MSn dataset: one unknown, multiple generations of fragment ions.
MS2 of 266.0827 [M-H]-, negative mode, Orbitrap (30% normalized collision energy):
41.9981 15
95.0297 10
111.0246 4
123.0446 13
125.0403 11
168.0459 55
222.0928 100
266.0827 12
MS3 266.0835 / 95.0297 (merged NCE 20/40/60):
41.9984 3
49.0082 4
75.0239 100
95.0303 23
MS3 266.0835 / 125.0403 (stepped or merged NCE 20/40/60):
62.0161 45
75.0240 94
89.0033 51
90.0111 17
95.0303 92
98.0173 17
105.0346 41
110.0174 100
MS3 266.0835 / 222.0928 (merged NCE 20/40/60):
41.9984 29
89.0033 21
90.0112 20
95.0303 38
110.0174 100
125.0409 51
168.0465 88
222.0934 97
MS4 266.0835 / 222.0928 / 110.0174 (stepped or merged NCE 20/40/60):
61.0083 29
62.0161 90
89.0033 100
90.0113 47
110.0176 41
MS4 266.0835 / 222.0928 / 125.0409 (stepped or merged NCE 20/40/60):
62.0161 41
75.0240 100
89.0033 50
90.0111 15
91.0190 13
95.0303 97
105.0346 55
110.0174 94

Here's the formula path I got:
C13H13FNO4-, minus C7H9NO4 gives C6H4F-
C13H13FNO4-, minus C6H7NO3 gives C7H6FO-
C13H13FNO4-, minus CO2 gives C12H13FNO2-, minus C6H10NO gives C6H3FO-
C13H13FNO4-, minus CO2 gives C12H13FNO2-, minus C5H7NO gives C7H6FO-
formula: C13H14FNO4
smiles: COc1cc(C(=O)N2CCC(C(=O)O)C2)ccc1F
